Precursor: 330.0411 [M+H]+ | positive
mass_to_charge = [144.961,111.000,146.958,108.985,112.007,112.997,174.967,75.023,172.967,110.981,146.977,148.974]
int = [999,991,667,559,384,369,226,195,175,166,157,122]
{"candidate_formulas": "C13H13Cl2N3O3 (+1.3 ppm), C14H10F3NO3S (+1.4 ppm), C9H5F2N7O5 (+5.5 ppm), C9H11N7O3S2 (-8.1 ppm), C16H9ClFN3O2 (-8.8 ppm); 93 CHNOPSFCl formulas within 10 ppm", "formula": "C13H13Cl2N3O3", "rdbe": "8", "groups": "amide; benzene ring; aryl chloride", "smiles": "Cc1noc(C(C)NC(=O)COc2cc(Cl)ccc2Cl)n1", "instrument": "Bruker timsTOF Pro 2", "collision_energy": "60 eV", "ccs": "173.7"}
